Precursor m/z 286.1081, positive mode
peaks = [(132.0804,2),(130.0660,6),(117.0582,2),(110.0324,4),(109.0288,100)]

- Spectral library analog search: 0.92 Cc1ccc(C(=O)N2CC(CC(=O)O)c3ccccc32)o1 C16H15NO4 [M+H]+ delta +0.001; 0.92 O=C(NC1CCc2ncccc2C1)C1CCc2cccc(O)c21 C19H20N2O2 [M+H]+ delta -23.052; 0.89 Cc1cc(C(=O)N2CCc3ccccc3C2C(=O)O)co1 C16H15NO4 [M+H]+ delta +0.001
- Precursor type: [M+H]+
- Determine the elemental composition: C16H15NO4
- Compound: 2-(2-methylfuran-3-carbonyl)-1,2,3,4-tetrahydroisoquinoline-3-carboxylic acid
- Deduced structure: Cc1occc1C(=O)N1Cc2ccccc2CC1C(=O)O
- Which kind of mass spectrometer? Bruker timsTOF Pro 2
- CE: 60 eV
- CCS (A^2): 161.7
